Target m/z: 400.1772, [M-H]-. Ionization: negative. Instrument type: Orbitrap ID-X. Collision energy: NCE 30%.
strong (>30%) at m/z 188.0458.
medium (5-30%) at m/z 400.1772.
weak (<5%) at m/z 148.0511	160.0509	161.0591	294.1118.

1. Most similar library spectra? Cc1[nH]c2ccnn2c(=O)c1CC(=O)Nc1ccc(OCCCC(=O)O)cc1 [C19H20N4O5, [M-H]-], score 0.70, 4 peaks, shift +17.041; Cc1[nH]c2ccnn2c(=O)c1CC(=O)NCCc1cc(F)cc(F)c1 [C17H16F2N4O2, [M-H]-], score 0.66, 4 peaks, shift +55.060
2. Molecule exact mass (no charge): 401.1852
3. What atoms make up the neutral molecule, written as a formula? C23H23N5O2
4. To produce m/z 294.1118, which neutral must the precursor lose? C7H8N
5. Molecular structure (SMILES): c1(CN(C(=O)Cc2c(C)nc3cc[nH]n3c2=O)C(C)c2ccccn2)ccccc1
